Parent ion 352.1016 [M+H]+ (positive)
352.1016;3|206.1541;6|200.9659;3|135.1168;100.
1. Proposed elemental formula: C16H22BrN3O
2. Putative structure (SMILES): O=C(CCn1cc(Br)cn1)NC12CC3CC(CC(C3)C1)C2
3. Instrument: Orbitrap ID-X
4. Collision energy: NCE 30
